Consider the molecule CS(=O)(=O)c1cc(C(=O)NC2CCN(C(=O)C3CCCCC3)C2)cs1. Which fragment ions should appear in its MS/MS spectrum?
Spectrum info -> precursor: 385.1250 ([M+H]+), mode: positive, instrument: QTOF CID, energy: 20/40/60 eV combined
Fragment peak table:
70.066 (int. 6.3), 83.086 (int. 36.9), 111.081 (int. 2.9), 188.968 (int. 39.2), 258.025 (int. 2.6), 275.052 (int. 100.0), 385.125 (int. 61.2)
Ion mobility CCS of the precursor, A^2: 199.5
